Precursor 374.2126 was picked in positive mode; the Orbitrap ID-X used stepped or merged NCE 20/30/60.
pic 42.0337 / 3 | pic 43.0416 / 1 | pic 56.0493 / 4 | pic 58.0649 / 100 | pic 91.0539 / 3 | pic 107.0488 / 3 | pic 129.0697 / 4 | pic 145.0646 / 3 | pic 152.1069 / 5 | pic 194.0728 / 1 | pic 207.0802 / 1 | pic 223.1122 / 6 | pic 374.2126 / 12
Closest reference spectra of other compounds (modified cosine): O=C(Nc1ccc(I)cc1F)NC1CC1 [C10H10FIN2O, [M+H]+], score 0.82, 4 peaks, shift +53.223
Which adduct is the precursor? [M+H]+
What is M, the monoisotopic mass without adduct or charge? 373.2042
Which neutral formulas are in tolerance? C19H33Cl2N3 (+0.5 ppm), C12H26F3N7O3 (+1.1 ppm), C19H29F2NO4 (-3.1 ppm), C25H27NO2 (+3.1 ppm), C17H28F5NO2 (+3.5 ppm); 23 CHNOPSFCl formulas within 5 ppm
Top-ranked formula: C25H27NO2
Anyone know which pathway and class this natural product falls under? Shikimates and Phenylpropanoids; Flavonoids
Annotation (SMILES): C(C)C(=C(c1ccc(O)cc1)c1ccc(OCCNC)cc1)c1ccccc1
Common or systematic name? Endoxifen
In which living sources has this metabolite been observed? Homo sapiens
